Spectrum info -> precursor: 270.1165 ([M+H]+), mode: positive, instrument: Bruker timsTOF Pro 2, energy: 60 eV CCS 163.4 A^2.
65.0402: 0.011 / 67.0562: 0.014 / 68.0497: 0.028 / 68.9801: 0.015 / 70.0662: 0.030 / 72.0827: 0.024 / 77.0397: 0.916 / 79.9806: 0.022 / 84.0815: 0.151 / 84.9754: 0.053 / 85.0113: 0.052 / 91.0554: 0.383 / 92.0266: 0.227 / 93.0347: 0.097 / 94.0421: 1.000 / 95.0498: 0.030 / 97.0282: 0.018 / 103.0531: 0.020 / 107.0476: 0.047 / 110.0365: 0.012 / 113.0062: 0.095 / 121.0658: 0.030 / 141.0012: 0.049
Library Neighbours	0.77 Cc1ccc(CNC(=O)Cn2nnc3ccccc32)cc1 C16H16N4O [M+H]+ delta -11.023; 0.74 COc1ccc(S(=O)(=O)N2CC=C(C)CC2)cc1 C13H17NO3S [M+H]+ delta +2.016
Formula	C13H19NO3S
Smiles	CCOc1cccc(S(=O)(=O)NC2CC2CC)c1
